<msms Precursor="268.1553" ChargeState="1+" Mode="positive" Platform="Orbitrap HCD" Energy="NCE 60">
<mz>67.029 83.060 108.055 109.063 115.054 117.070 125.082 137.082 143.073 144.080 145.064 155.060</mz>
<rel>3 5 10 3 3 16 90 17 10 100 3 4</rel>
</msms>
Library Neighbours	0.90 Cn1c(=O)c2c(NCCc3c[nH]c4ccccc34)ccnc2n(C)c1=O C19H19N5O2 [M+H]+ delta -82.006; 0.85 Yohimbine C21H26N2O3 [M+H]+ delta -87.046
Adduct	[M+H]+
Formula	C15H17N5
Smiles	Cc1cc(N)nc(NCCc2c[nH]c3ccccc23)n1
